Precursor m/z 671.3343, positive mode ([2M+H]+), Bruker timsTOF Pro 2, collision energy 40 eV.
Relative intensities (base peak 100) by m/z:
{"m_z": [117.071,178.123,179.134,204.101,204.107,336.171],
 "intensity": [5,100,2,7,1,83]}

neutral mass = 335.1634
formula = C20H21N3O2
smiles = N#Cc1cccc(CNC(=O)N2CCOC(Cc3ccccc3)C2)c1
